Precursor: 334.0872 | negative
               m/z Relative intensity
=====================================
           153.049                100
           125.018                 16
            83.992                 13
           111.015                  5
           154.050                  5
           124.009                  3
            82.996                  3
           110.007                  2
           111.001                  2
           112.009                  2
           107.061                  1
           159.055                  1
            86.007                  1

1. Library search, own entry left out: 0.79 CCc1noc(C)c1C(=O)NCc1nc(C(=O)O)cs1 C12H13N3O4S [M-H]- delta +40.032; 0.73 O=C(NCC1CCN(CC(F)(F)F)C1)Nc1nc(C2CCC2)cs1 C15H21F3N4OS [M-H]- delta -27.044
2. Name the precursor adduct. [M-H]-
3. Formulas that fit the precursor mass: C15H17N3O4S (+1.5 ppm), C13H22NO5PS (-3.4 ppm), C11H21F3NO3PS (+3.9 ppm), C12H19Cl2N5O2 (+8.6 ppm); 75 CHNOPSFCl formulas within 10 ppm
4. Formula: C15H17N3O4S
5. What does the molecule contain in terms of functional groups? carboxylic acid; amide; pyrrolidine; thiazole
6. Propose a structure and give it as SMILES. Cc1noc(C)c1CC(=O)N1CCCC1c1nc(C(=O)O)cs1
7. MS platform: Bruker timsTOF Pro 2
8. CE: 60 eV
9. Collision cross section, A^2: 180.0
